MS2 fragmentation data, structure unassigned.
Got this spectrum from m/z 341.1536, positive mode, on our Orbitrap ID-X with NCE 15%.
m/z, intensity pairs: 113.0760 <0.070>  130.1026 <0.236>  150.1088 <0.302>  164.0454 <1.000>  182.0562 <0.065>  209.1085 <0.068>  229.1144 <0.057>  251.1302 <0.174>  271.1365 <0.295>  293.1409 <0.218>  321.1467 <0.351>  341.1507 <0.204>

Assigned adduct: [M+H]+. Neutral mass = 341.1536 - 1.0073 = 340.1463 Da.
For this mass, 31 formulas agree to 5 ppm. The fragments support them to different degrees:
C15H22FN4O2P -0.3 ppm, 87%
C14H18F2N6O2 +1.2 ppm, 98%
C14H26F2N2OS2 +2.5 ppm, 58%
C9H19ClF2N10 +3.7 ppm, 53%
m/z 150.1088 unexplained by C15H22FN4O2P; explained by C14H18F2N6O2 as C7H14F2N+.
C14H18F2N6O2 was retained as the molecular formula: +1.2 ppm, RDBE 8, best fragment agreement.
Explaining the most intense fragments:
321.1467 C14H18FN6O2+, loss of hydrogen fluoride (FH)
150.1088 C7H14F2N+, loss of C7H5N5O2
130.1026 C7H13FN+, loss of C7H6FN5O2
113.0760 C7H10F+, loss of C7H9FN6O2
For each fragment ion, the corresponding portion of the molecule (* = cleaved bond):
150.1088 *NCC1CCC(F)(F)CC1
Formula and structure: C14H18F2N6O2; Cc1nc(Cn2cc(C(=O)NCC3CCC(F)(F)CC3)nn2)no1
